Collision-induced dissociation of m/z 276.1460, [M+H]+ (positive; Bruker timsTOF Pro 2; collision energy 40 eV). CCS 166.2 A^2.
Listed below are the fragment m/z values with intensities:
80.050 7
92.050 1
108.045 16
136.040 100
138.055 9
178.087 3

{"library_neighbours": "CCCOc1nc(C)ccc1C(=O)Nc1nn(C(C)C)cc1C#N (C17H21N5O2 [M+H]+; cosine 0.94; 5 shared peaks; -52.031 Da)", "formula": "C13H17N5O2", "smiles": "CCCOc1nc(C)ccc1C(=O)NCc1nnc[nH]1"}
